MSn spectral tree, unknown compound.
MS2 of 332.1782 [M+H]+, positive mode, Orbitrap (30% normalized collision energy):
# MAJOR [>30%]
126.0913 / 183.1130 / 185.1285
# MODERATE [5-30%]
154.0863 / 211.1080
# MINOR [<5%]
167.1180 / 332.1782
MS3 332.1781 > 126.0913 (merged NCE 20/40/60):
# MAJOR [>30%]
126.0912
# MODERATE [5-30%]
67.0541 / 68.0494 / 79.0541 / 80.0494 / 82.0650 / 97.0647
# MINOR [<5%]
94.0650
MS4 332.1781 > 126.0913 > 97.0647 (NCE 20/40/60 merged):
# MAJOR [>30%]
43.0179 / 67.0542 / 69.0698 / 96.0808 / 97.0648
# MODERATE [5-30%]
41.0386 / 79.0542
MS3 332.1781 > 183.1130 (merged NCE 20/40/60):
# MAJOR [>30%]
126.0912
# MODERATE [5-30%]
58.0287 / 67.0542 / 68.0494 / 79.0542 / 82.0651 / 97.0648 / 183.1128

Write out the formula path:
C15H24F2N3O3+ -(C8H12F2N2O2)-> C7H12NO+ -(CH3N)-> C6H9O+
C15H24F2N3O3+ -(C6H9F2NO)-> C9H15N2O2+
Predicted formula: C15H23F2N3O3. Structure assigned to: rac-(3aR,7aR)-N2-(3,3-difluorocyclopentyl)-N7a-methyl-octahydropyrano[3,4-c]pyrrole-2,7a-dicarboxamide. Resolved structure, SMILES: CNC(=O)C12CCOCC1CN(C(=O)NC1CCC(F)(F)C1)C2.
